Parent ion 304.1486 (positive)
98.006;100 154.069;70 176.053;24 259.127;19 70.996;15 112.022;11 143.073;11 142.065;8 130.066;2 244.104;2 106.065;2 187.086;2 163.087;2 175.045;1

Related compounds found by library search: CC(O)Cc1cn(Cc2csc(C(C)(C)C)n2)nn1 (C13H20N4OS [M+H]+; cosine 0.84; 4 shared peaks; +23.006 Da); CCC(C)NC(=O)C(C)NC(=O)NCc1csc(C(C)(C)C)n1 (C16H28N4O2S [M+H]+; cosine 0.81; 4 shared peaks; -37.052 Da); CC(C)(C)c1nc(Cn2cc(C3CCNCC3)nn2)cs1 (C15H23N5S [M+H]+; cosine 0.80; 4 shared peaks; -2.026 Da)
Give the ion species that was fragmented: [M+H]+
Molecular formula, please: C16H21N3OS
Assign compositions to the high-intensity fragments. 259.127 C15H19N2S+, 154.069 C8H12NS+, 98.006 C4H4NS+
Give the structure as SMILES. c1cc(CC(N)=O)ccc1NCc1csc(C(C)(C)C)n1
Instrument: Bruker timsTOF Pro 2
Which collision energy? 40 eV
CCS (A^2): 168.0
